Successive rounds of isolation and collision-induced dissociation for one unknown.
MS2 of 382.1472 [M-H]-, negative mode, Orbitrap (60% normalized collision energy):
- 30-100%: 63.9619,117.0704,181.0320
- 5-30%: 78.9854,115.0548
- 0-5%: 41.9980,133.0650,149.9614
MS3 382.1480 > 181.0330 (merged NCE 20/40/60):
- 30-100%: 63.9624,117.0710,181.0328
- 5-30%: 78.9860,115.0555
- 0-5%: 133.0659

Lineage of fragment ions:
C22H24NO3S- -(C13H15NO)-> C9H9O2S-
- Formula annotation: C22H25NO3S
- Which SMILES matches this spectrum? c1cccc2c1S(=O)(=O)CCC2C(=O)NC1(c2cccc(C)c2)CCCC1
